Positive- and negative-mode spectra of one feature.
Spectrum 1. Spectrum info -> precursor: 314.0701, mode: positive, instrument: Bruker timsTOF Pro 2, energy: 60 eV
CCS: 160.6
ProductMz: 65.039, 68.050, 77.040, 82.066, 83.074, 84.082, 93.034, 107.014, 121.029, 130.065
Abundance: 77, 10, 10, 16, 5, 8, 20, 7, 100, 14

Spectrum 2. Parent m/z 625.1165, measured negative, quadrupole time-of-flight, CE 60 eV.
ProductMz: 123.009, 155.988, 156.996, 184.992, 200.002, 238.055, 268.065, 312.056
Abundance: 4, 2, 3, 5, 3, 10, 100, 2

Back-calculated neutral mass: 313.0628 from 314.0701 as [M+H]+, 313.0619 from 625.1165 as [2M-H]-.
Provide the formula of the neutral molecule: C13H15NO6S. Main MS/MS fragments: from the [2M-H]- precursor, 268.065 C12H14NO4S-, 238.055 C11H12NO3S-, 184.992 C7H5O4S-. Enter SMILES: O=C(O)C1CCCN(S(=O)(=O)c2cccc3c2OCO3)C1.
